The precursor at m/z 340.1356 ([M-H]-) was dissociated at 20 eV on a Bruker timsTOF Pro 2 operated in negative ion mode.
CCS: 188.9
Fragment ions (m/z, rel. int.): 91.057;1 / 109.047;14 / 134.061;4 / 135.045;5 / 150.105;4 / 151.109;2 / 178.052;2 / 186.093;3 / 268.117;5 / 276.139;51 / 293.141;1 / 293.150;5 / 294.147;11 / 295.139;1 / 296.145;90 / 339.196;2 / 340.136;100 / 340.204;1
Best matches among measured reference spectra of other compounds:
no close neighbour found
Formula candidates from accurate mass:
C20H20FNO3 (+0.5 ppm), C15H23F4NOS (-2.3 ppm), C10H21F2N7O2S (-4.9 ppm), C20H23NO2S (-6.1 ppm), C14H22F3NO5 (-6.2 ppm); 49 CHNOPSFCl formulas within 10 ppm
Assigned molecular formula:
C20H20FNO3
Identify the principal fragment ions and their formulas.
296.145 C19H19FNO-; 276.139 C19H18NO-; 109.047 C7H6F-
So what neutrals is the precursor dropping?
CO2 (carbon dioxide) to 296.145
SMILES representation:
N(C(=O)c1cccc(CC(=O)O)c1)C1(Cc2cccc(F)c2)CCC1
